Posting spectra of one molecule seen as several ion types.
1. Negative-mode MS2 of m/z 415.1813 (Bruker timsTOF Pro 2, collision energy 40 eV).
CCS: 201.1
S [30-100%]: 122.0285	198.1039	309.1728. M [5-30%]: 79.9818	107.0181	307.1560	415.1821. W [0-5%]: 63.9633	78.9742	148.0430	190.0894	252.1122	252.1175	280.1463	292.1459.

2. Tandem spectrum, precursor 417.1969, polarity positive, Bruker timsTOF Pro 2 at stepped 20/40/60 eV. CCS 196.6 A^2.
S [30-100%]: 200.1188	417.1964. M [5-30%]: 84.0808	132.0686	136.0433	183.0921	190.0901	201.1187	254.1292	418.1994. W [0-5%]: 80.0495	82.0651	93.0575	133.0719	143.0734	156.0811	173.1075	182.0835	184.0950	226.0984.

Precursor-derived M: 416.1886 from 415.1813 as [M-H]-; 416.1896 from 417.1969 as [M+H]+.
FORMULA	C21H28N4O3S
FRAGMENTS	from the [M-H]- precursor, 309.1728 C18H21N4O-, 198.1039 C12H12N3-, 122.0285 C3H8NO2S-, 107.0181 C3H7O2S-, 79.9818 H2NO2S-
SMILES	CCCS(=O)(=O)N1CCC(C(=O)Nc2c3c(nn2-c2ccccc2)CCC3)CC1
NAME	N-{2-phenyl-2H,4H,5H,6H-cyclopenta[c]pyrazol-3-yl}-1-(propane-1-sulfonyl)piperidine-4-carboxamide
